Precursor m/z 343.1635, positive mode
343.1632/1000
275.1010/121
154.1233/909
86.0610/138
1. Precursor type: [M+H]+
2. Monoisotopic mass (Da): 342.1555
3. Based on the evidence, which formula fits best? C17H21F3N2O2
4. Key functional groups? amide; tertiary amine; benzene ring; morpholine; trifluoromethyl
5. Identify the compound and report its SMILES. O=C(Nc1cccc(C(F)(F)F)c1)C1COCCN1C1CCCC1
6. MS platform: Bruker timsTOF Pro 2
7. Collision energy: 20 eV
8. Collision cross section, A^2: 181.9
